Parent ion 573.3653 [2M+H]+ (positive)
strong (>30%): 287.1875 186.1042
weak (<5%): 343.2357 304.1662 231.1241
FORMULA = C16H22N4O
FRAGMENTS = 287.1875 C16H23N4O+, 231.1241 C12H15N4O+, 186.1042 C11H12N3+
GROUPS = tertiary amine, nitrile, pyridine, piperidine, morpholine
SMILES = C1C(C)OCCN1C1CCN(c2ccc(C#N)nc2)CC1
INSTRUMENT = Bruker timsTOF Pro 2
COLLISION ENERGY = 40 eV
CCS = 229.9
